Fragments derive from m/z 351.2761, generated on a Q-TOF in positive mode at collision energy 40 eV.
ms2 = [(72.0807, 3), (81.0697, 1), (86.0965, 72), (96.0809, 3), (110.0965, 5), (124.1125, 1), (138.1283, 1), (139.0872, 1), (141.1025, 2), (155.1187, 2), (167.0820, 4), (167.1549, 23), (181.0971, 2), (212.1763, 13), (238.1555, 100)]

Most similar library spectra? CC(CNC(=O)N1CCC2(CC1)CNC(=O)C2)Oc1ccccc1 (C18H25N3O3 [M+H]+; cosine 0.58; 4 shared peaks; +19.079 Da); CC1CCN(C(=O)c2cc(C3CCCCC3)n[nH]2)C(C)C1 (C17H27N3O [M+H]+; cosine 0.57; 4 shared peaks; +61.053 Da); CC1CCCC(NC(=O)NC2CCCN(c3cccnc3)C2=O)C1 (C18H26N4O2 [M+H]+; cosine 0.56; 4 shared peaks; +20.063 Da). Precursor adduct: [M+H]+. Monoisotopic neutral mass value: 350.2682. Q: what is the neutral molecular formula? C19H34N4O2. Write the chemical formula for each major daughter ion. 238.1555 C12H20N3O2+; 167.1549 C10H19N2+; 86.0965 C5H12N+. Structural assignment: CCN1CCC2CCC(C1)N2CC(=O)NC(=O)NC1CCCCC1C.
